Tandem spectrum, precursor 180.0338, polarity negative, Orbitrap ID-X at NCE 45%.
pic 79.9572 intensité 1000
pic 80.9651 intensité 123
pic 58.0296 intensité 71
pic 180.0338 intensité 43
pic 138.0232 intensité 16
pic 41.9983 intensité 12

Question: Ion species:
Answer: [M-H]-
Question: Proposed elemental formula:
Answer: C5H11NO4S
Question: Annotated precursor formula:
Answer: C5H10NO4S-
Question: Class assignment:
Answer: Organosulfonic acids and derivatives
Question: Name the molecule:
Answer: Acamprosate
Question: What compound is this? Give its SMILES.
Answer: CC(=O)NCCCS(=O)(=O)O
